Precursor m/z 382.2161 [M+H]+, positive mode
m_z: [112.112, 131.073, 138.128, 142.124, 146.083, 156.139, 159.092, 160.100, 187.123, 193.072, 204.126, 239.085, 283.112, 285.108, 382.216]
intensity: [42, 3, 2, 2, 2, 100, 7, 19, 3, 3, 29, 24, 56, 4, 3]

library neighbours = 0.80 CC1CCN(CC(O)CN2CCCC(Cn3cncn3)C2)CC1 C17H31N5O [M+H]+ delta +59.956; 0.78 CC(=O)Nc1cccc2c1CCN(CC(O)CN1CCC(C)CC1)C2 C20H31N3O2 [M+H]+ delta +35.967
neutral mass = 381.2086
formula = C19H31N3O3S
groups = alcohol, tertiary amine, aniline nitrogen, sulfonamide, benzene ring, piperidine
smiles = CC1CCN(CC(O)CN2CCc3c(cccc3NS(C)(=O)=O)C2)CC1
instrument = Bruker timsTOF Pro 2
collision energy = 40 eV
ccs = 184.5
